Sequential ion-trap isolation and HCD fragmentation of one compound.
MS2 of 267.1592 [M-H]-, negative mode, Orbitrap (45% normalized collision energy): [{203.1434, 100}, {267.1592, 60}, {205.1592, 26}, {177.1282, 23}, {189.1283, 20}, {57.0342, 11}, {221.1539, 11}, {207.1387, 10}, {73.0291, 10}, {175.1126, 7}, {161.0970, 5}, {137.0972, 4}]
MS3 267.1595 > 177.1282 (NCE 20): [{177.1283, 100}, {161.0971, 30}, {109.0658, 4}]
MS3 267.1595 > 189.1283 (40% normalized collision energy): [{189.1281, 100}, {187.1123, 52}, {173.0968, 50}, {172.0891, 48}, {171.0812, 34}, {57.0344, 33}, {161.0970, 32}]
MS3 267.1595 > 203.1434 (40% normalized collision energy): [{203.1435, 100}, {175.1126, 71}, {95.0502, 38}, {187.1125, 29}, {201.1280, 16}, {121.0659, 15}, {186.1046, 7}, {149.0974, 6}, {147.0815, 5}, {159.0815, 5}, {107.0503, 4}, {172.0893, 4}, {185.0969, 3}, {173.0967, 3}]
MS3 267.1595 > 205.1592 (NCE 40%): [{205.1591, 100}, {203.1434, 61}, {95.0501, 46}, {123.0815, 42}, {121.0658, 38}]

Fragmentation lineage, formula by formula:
C15H23O4- -(C3H6O3)-> C12H17O-
C15H23O4- -(C2H6O3)-> C13H17O-
C15H23O4- -(CH4O3)-> C14H19O-
C15H23O4- -(CH2O3)-> C14H21O-
{"formula": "C15H24O4", "class": "Prenol lipids / Sesquiterpenoids", "smiles": "C=C(C(=O)O)C1CCC2(C)CCC(O)C(C)(O)C2C1", "name": "3alpha-hydroxyilicic acid"}
